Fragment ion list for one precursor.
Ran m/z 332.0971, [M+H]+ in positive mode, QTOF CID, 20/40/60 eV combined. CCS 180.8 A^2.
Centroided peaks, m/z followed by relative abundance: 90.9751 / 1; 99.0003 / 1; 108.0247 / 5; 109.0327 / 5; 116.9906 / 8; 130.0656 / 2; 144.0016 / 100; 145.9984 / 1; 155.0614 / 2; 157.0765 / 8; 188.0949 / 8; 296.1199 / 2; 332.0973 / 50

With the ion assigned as [M+H]+, the free molecule has mass 332.0971 - 1.0073 = 331.0898.
Exam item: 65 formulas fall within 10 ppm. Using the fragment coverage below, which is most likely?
C14H16ClF2N3O2 -0.3 ppm, 96%
C13H16F2N3O3P +0.3 ppm, 97%
C17H15ClFN3O +3.2 ppm, 98%
C16H15FN3O2P +3.7 ppm, 96%
Tie-break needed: C17H15ClFN3O = C13H16F2N3O3P on fragment coverage. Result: C17H15ClFN3O (+3.2 ppm, RDBE 11).
Fragment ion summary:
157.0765 C10H9N2+, loss of C7H7ClFNO
144.0016 C6H4ClFN+, loss of C11H12N2O
109.0327 C6H4FN+, loss of C11H12ClN2O
108.0247 C6H3FN+, loss of C11H13ClN2O
ID: N#Cc1cccc(C2CN(Cc3c(Cl)ccnc3F)CCO2)c1  FORMULA: C17H15ClFN3O
Stereo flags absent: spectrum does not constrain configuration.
